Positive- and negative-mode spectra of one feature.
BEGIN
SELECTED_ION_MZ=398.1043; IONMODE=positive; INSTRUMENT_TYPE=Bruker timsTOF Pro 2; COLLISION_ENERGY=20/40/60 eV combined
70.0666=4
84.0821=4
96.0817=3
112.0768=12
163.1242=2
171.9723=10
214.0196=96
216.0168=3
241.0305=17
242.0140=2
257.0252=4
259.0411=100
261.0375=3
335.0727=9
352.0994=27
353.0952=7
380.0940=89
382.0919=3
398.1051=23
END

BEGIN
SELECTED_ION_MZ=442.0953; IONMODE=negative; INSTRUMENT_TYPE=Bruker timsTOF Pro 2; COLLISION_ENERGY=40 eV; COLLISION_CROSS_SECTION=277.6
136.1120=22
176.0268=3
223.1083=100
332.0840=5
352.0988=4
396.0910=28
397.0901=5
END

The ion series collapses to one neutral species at 397.0970 from 398.1043 as [M+H]+; 397.0971 from 442.0953 as [M+HCOO]-.
FORMULA	C18H21Cl2N3O3
FRAGMENTS	from the [M+HCOO]- precursor, 396.0910 C18H20Cl2N3O3-; 352.0988 C17H20Cl2N3O-; 223.1083 C11H15N2O3-; 176.0268 C10H7ClN-; 136.1120 C9H14N-
SMILES	O=C1CCCCC(C(=O)NC2CCCN(c3ccc(Cl)cc3Cl)C2=O)N1
